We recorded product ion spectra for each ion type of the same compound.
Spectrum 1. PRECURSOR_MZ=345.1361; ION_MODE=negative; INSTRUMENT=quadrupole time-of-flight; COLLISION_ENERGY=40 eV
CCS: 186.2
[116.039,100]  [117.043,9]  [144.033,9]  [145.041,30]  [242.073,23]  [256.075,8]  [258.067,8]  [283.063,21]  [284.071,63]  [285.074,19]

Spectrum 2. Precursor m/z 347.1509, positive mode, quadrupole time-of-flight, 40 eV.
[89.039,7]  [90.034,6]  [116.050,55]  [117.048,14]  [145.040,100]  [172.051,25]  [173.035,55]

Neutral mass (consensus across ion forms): 346.1434 from 345.1361 as [M-H]-, 346.1436 from 347.1509 as [M+H]+
Which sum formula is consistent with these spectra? C20H18N4O2
Annotate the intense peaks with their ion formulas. from the [M+H]+ precursor, 173.035 C9H5N2O2+; 172.051 C9H6N3O+; 145.040 C8H5N2O+; 116.050 C8H6N+; 89.039 C7H5+
Propose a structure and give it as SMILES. CC(C)N(Cc1ccc(C#N)cc1)C(=O)c1n[nH]c2ccccc2c1=O
Record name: N-[(4-cyanophenyl)methyl]-4-oxo-N-(propan-2-yl)-1,4-dihydrocinnoline-3-carboxamide
